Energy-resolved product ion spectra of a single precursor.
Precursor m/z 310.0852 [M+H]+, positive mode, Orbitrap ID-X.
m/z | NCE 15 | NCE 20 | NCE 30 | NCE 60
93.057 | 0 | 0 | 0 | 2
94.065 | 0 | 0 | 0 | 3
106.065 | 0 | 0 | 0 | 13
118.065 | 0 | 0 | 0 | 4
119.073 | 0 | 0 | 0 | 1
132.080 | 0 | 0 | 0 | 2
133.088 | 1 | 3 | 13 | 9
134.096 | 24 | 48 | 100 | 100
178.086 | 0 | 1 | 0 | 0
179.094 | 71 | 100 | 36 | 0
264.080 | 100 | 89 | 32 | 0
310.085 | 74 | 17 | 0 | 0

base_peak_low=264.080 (C12H14N3O2S+); base_peak_high=134.096 (C9H12N+)
Fragmentation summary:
264.080 C12H14N3O2S+, 179.094 C10H13NO2+, 134.096 C9H12N+, 133.088 C9H11N+
Assigned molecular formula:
C13H15N3O4S
What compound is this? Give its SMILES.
CC(C)(C(=O)O)c1ccc(NS(=O)(=O)c2cnc[nH]2)cc1
